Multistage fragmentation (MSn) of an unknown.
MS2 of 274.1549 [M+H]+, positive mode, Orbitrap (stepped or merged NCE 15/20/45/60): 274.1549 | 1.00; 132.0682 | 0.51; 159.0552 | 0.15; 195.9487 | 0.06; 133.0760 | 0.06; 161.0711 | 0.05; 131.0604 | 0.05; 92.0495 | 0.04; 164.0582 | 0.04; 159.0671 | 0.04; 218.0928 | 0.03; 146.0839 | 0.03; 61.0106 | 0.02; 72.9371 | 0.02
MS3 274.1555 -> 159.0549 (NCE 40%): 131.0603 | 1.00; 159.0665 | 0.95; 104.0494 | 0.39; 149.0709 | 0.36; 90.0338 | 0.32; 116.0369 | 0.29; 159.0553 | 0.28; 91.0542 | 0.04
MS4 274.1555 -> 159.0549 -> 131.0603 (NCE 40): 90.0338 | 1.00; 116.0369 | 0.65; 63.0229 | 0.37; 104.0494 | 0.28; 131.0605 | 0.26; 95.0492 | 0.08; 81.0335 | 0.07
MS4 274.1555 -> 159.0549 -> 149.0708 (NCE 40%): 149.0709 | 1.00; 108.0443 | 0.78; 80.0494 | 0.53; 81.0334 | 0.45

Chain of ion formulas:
C15H20N3O2+ -(C6H13NO)-> C9H7N2O+ -(CO)-> C8H7N2+
FORMULA	C15H19N3O2
SMILES	CCC1COCCN1C(=O)c1ccc2c(c1)ncn2C
